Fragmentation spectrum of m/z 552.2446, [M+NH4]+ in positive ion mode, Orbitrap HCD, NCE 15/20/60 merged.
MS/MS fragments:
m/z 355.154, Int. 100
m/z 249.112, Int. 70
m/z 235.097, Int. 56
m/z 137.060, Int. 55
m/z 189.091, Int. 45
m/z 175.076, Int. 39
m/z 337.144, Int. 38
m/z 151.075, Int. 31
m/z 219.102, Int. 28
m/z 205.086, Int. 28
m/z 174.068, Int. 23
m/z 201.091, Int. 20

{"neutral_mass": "534.2101", "precursor_ion": "C27H38NO11+", "fragments": "355.154 C21H23O5+, 337.144 C21H21O4+, 249.112 C14H17O4+, 235.097 C13H15O4+, 189.091 C12H13O2+, 175.076 C11H11O2+, 151.075 C9H11O2+, 137.060 C8H9O2+", "formula": "C27H34O11", "rdbe": "11", "class": "Lignans, neolignans and related compounds / Lignan glycosides", "np_class": "Shikimates and Phenylpropanoids / Lignans / Furofuranoid lignans", "groups": "alcohol; methoxy; glycoside; benzene ring", "name": "Phillyrin", "smiles": "COc1ccc(C2OCC3C(c4ccc(OC5OC(CO)C(O)C(O)C5O)c(OC)c4)OCC23)cc1OC", "reported_from": "Forsythia suspensa, Phillyrea latifolia and others"}
